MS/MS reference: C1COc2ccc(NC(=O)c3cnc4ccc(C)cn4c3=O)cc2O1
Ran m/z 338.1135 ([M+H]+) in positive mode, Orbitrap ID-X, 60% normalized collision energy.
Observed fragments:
TALL [> 30 %]: 110.0596 [C6H8NO+], 119.0601 [C7H7N2+], 137.0706, 220.0605 | MEDIUM [5–30 %]: 68.0491, 161.0706 [C9H9N2O+], 178.0497 [C9H8NO3+], 187.0503 [C10H7N2O2+], 205.0609 | SHORT [≤ 5 %]: 92.0493 [C6H6N+], 204.0293
